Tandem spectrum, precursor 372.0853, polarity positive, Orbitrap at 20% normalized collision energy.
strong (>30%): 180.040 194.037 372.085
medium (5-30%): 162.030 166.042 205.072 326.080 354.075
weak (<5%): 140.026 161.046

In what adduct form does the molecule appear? [M+H]+. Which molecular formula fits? C17H14ClN5O3. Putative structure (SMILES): O=C(NC1CCN(c2cccc(Cl)c2)C1=O)c1ccc2[nH]c(=O)[nH]c2n1.
